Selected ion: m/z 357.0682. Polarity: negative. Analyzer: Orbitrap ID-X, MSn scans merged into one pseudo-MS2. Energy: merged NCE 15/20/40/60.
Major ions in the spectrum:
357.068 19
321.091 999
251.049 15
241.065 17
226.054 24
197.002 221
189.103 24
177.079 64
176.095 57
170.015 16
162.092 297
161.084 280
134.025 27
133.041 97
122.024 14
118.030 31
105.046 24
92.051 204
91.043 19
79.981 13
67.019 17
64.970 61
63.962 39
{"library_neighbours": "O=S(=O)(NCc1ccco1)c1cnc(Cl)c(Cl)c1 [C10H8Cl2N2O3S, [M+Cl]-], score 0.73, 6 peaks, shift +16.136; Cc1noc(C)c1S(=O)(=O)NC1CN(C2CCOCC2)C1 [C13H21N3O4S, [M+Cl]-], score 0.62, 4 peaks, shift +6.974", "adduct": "[M+Cl]-", "neutral_mass": "322.0987", "formula": "C15H18N2O4S", "precursor_ion": "C15H18ClN2O4S-", "fragments": "321.091 C15H17N2O4S-, 197.002 C7H5N2O3S-, 162.092 C10H12NO-, 118.030 C7H4NO-, 92.051 C6H6N-, 64.970 HO2S-, 63.962 O2S-", "neutral_losses": "ClH (hydrogen chloride) to 321.091", "groups": "amide, sulfonamide, benzene ring, furan", "smiles": "CCCC(=O)Nc1ccc(S(=O)(=O)NCc2ccco2)cc1", "name": "N-(4-{[(2-furylmethyl)amino]sulfonyl}phenyl)butanamide"}
